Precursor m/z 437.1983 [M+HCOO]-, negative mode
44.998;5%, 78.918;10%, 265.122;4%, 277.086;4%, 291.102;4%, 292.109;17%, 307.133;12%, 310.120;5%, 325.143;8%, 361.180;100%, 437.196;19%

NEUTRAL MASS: 392.1999
FORMULA: C22H29FO5
CLASS: Hydroxysteroids
SMILES: C1C(O)C2(F)C(CCC3=CC(=O)C=CC32C)C2CC(C)C(O)(C(=O)CO)C12C
INSTRUMENT: Orbitrap ID-X
COLLISION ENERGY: stepped or merged NCE 15/20/60
